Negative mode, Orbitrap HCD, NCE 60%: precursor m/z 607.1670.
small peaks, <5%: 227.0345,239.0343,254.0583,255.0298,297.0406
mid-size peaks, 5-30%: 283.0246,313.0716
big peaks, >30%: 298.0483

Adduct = [M-H]-
Candidate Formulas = C28H32O15 (+0.3 ppm), C30H27ClF2N6O4 (-1.3 ppm), C28H36Cl2F2O8 (-2.1 ppm), C16H32ClF6N10O2PS (-3.0 ppm); 470 CHNOPSFCl formulas within 5 ppm
Formula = C28H32O15
Rdbe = 13
Class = Isoflavonoids
Np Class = Shikimates and Phenylpropanoids / Isoflavonoids / Isoflavones
Smiles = COc1ccc(-c2coc3cc(OC4OC(COC5OCC(O)C(O)C5O)C(O)C(O)C4O)c(OC)c(O)c3c2=O)cc1
Name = Kakkalide
Reported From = Pueraria montana
